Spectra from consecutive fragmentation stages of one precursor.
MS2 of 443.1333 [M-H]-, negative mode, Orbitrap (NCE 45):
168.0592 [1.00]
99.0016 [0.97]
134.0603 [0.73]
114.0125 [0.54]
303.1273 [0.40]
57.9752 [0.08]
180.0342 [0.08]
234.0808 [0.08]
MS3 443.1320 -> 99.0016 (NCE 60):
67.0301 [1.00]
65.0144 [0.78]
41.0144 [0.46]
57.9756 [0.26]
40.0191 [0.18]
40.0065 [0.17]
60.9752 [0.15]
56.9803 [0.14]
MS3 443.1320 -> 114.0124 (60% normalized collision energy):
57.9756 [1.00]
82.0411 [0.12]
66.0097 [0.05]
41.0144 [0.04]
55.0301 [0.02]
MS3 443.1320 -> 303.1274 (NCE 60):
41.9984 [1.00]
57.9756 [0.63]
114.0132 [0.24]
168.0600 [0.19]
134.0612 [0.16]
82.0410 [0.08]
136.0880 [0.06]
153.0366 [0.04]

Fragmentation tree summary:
C20H23N6O2S2- -(C17H20N4O2S)-> C3H3N2S-
C20H23N6O2S2- -(C17H19N3O2S)-> C3H4N3S-
C20H23N6O2S2- -(C5H4N2OS)-> C15H19N4OS-
Neutral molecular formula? C20H24N6O2S2. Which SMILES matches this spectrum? s1ccnc1NC(=O)CSc1nnc(C(NC(=O)c2cccc(C)c2)C(C)C)n1C.
